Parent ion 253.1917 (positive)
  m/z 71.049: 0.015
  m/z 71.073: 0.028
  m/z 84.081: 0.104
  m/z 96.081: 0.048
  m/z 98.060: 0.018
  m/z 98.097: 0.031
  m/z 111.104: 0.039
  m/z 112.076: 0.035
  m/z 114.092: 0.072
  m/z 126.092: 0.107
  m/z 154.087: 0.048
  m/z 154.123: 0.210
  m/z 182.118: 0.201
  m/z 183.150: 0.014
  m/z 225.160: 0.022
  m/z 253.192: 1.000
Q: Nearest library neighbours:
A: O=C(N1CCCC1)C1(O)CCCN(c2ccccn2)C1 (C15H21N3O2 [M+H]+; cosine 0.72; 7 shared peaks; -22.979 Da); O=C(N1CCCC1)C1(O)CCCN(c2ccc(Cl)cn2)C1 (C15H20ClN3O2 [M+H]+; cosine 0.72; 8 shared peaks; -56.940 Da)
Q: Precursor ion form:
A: [M+H]+
Q: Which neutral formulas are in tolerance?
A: C14H24N2O2 (+2.6 ppm), C9H25ClN6 (+6.0 ppm), C7H21FN8O (+8.7 ppm); 5 CHNOPSFCl formulas within 10 ppm
Q: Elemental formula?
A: C14H24N2O2
Q: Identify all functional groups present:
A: amide; tertiary amine; piperidine
Q: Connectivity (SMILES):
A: C1CCC(C(=O)NCC2CC2)CN1C1CCOC1
Q: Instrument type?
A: Bruker timsTOF Pro 2
Q: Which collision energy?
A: stepped 20/40/60 eV
Q: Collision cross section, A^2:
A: 161.3
